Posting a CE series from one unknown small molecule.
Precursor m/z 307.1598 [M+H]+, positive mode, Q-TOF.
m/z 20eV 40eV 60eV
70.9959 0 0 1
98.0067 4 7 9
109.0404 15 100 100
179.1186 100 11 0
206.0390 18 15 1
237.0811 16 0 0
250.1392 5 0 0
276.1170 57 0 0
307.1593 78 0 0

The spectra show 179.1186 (C10H15N2O+) as the strongest signal at low energy, with 109.0404 (C5H5N2O+) taking its place at high energy.
Fragments	276.1170 C14H18N3OS+; 237.0811 C10H13N4OS+; 206.0390 C9H8N3OS+; 179.1186 C10H15N2O+; 109.0404 C5H5N2O+
Formula	C15H22N4OS
Name	N,5-dimethyl-1-(pentan-3-yl)-N-[(1,3-thiazol-4-yl)methyl]-1H-pyrazole-3-carboxamide
Smiles	c1nc(CN(C)C(=O)c2cc(C)n(C(CC)CC)n2)cs1
